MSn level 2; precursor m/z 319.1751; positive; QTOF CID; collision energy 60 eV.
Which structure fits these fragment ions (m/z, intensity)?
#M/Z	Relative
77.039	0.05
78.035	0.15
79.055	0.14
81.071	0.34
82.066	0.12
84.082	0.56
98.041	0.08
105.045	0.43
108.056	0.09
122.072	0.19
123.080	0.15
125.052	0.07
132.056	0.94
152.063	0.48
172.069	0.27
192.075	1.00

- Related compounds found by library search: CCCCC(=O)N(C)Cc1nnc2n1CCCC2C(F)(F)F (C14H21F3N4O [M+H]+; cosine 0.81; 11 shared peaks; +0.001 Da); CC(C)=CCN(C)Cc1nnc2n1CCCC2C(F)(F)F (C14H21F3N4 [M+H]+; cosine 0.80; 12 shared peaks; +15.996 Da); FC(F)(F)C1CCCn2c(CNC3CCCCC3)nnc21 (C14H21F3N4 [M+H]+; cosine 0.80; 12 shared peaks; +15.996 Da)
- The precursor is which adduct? [M+H]+
- Neutral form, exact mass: 318.1667
- Which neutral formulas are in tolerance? C14H21F3N4O (+3.4 ppm), C16H27FO3S (+4.2 ppm), C9H22N10OS (-6.5 ppm), C11H22N6O5 (+8.3 ppm); 26 CHNOPSFCl formulas within 10 ppm
- Formula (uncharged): C14H21F3N4O
- Which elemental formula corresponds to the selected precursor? C14H22F3N4O+
- Which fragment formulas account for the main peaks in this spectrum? 192.075 C7H9F3N3+, 108.056 C5H6N3+, 84.082 C5H10N+, 82.066 C5H8N+, 81.071 C6H9+
- Which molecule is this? N-{[8-(trifluoromethyl)-5H,6H,7H,8H-[1,2,4]triazolo[4,3-a]pyridin-3-yl]methyl}oxepan-4-amine
- Inferred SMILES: FC(F)(F)C1CCCn2c(CNC3CCCOCC3)nnc21
